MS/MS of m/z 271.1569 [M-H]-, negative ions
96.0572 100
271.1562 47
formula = C15H20N4O
precursor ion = C15H19N4O-
fragments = 96.0572 C4H6N3-
smiles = Cc1ccc(NC(=O)CCn2nc(C)nc2C)c(C)c1
instrument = Bruker timsTOF Pro 2
collision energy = 20 eV
ccs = 172.3
